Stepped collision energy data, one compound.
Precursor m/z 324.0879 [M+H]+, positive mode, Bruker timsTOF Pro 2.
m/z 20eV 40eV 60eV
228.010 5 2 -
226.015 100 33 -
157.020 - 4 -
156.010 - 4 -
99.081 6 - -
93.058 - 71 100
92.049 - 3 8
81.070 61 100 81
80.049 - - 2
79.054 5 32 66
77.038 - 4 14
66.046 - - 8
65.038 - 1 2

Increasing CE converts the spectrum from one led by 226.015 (C7H7F3NO2S+) to one led by 93.058 (C6H7N+).
Give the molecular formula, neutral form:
C13H16F3NO3S
Molecular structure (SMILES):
c1(NC2CCC(O)CC2)ccccc1S(=O)(=O)C(F)(F)F
Give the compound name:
4-[(2-trifluoromethanesulfonylphenyl)amino]cyclohexan-1-ol
